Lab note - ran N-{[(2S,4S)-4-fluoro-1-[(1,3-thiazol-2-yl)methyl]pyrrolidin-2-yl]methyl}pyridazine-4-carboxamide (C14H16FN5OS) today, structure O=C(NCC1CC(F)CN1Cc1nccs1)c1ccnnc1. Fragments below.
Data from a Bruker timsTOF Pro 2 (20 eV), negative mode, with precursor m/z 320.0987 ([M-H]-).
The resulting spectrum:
**LARGE, 30-100%** 300.0926 [C14H14N5OS-]
**MEDIUM, 5-30%** 79.0294 [C4H3N2-], 122.0360 [C5H4N3O-], 135.0439 [C6H5N3O-], 220.0544 [C10H10N3OS-], 320.0988 [C14H15FN5OS-]
CCS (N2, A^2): 175.1
